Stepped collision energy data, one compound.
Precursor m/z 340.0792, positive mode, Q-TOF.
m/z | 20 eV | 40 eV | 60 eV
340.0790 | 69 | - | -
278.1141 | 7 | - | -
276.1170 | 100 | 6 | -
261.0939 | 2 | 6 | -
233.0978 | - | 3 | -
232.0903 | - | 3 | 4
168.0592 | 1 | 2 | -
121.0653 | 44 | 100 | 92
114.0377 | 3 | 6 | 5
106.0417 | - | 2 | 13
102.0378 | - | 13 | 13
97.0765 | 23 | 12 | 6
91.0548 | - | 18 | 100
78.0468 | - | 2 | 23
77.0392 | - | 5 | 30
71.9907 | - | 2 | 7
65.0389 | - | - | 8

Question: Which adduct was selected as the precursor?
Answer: [M+H]+
Question: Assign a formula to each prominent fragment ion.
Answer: 121.0653 C8H9O+, 91.0548 C7H7+, 78.0468 C6H6+, 77.0392 C6H5+
Question: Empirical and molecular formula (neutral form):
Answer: C14H17N3O3S2
Question: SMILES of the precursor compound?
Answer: COc1cccc(CS(=O)(=O)c2nnc(N3CCCC3)s2)c1
